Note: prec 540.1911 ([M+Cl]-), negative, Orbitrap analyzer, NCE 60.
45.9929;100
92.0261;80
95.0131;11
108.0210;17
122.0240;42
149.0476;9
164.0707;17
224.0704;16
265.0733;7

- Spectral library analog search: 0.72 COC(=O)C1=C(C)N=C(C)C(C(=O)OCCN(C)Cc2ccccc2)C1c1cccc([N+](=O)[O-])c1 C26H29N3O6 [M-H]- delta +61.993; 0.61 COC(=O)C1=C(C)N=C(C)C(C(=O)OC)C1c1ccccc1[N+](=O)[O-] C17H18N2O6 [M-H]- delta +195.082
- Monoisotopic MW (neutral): 505.2213
- Possible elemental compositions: C34H29F2NO (0.0 ppm), C28H31N3O6 (+0.8 ppm), C18H40N3O9PS (-1.2 ppm), C23H38Cl2FN5S (+1.6 ppm), C16H31F4N9O3S (+2.0 ppm); 125 CHNOPSFCl formulas within 5 ppm
- Chemical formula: C28H31N3O6
- Exercise: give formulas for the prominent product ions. 45.9929 NO2-
- What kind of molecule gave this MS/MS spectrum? Benzylpiperidines
- Groups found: ester; methoxy; tertiary amine; nitro; benzene ring; piperidine
- Compound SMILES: COC(=O)C1=C(C)NC(C)=C(C(=O)OC2CCCN(Cc3ccccc3)C2)C1c1cccc([N+](=O)[O-])c1
- Compound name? Benidipine
